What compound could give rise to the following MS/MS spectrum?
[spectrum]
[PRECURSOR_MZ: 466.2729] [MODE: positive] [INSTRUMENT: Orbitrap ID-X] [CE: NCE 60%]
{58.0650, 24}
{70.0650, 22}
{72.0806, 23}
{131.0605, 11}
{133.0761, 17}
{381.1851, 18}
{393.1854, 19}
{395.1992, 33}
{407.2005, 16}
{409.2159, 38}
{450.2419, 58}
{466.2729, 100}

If [M+H]+ is correct, the neutral compound is 466.2729 - 1.0073 = 465.2656 Da.
Candidates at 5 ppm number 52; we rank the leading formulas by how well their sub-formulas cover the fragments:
C25H40FN3S2 +1.8 ppm, 100%
C28H31N7 +3.3 ppm, 100%
C20H32F5N7 +3.6 ppm, 100%
C24H36FN3O5 +3.7 ppm, 100%
C18H40N7O3PS +1.1 ppm, 96%
Fragment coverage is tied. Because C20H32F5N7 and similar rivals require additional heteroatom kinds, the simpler C28H31N7 is chosen (+3.3 ppm; RDBE 17).
Candidate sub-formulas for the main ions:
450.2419 C27H28N7+, loss of CH4
409.2159 C25H25N6+, loss of C3H7N
395.1992 C24H23N6+, loss of C4H9N
72.0806 C4H10N+, loss of C24H22N6
58.0650 C3H8N+, loss of C25H24N6
Final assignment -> Methylproamine, C28H31N7, Cc1cc(N(C)C)ccc1-c1nc2ccc(-c3nc4ccc(N5CCN(C)CC5)cc4[nH]3)cc2[nH]1
Identify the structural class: Benzimidazoles / Phenylbenzimidazoles
